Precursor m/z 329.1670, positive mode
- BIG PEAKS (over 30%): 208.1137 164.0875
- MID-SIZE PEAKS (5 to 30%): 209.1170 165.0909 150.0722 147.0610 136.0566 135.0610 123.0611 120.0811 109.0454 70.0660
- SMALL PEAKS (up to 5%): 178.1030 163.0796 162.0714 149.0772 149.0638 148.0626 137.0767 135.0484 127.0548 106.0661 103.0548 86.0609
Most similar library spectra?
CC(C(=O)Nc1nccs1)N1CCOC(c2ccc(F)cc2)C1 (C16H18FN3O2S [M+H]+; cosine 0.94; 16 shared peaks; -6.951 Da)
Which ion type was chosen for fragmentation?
[M+H]+
Assigned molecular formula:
C19H21FN2O2
Which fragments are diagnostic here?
109.0454 = fluorobenzyl
Notes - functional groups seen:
amide, tertiary amine, benzene ring, morpholine, aryl fluoride
Any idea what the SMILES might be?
CC(C(=O)Nc1ccccc1)N1CCOC(c2cccc(F)c2)C1
Instrument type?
Bruker timsTOF Pro 2
Which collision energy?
40 eV
CCS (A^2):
185.2
